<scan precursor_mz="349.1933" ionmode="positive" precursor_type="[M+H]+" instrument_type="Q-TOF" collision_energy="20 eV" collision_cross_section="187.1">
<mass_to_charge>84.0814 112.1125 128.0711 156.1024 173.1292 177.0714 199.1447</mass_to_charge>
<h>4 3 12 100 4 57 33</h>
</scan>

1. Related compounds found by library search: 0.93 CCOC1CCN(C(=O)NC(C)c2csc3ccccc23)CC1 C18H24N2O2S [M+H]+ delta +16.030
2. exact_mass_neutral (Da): 348.1849
3. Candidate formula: C19H25FN2O3
4. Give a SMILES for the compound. CCOC1CCN(C(=O)NC(C)c2oc3ccc(F)cc3c2C)CC1
